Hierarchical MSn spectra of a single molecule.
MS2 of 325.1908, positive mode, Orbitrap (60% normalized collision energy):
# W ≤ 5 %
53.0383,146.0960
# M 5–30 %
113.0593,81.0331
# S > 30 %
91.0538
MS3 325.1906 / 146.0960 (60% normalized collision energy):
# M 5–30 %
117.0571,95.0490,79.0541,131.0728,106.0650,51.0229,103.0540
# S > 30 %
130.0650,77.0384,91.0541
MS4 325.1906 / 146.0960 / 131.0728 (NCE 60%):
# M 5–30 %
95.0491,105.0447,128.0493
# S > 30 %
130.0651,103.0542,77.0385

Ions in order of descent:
C20H25N2O2+, minus C10H13NO2 gives C10H12N+, minus CH3 gives C9H9N+
{"adduct": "[M+H]+", "formula": "C20H24N2O2", "smiles": "COC(=O)C1(Nc2ccccc2)CCN(Cc2ccccc2)CC1"}
